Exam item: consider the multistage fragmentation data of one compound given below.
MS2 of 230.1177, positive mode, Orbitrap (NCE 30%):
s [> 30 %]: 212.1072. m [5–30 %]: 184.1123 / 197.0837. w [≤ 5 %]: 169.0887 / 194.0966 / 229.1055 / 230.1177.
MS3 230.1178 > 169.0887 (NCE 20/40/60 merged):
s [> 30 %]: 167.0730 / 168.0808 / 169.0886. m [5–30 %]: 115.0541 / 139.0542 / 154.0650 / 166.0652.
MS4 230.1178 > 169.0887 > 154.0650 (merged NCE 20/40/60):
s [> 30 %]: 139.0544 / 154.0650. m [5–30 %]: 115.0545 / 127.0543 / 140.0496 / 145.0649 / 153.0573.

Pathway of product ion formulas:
C14H16NO2+ -(C2H5O2)-> C12H11N+ -(CH3)-> C11H8N+
ADDUCT	[M+H]+
FORMULA	C14H15NO2
SMILES	Cc1ccc(-n2c(C)ccc2C)c(C(=O)O)c1
NAME	2-(2,5-dimethyl-1H-pyrrol-1-yl)-5-methylbenzoic acid
